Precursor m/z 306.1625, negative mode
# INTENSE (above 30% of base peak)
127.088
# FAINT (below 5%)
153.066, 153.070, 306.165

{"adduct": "[M-H]-", "formula": "C16H22FN3O2", "fragments": "153.066 C7H9N2O2-; 127.088 C6H11N2O-", "rdbe": "7", "smiles": "Cc1ccc(C(C)NC(=O)NCC(=O)NCC2CC2)cc1F", "instrument": "Bruker timsTOF Pro 2", "collision_energy": "20 eV", "ccs": "176.5"}
